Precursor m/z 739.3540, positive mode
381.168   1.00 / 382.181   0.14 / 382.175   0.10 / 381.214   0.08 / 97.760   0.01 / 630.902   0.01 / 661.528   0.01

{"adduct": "[2M+Na]+", "neutral_mass": "358.1805", "formula": "C19H23FN4O2", "instrument": "Bruker timsTOF Pro 2", "collision_energy": "20 eV", "ccs": "271.7"}
